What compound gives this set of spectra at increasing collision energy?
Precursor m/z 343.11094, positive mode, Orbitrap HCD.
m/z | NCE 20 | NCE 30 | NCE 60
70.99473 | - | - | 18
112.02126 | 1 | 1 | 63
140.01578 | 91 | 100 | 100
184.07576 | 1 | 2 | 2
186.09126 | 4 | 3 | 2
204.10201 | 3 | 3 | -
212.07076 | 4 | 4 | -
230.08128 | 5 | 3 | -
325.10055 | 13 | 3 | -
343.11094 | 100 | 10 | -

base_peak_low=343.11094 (C18H19N2O3S+); base_peak_high=140.01578 (C6H6NOS+)
Q: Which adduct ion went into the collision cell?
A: [M+H]+
Q: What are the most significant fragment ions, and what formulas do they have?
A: 325.10055 C18H17N2O2S+, 140.01578 C6H6NOS+, 112.02126 C5H6NS+
Q: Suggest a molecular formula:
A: C18H18N2O3S
Q: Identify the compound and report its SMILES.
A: n1c(C)sc(C(=O)N2CCCC3(C2)OC(=O)c2ccccc23)c1C
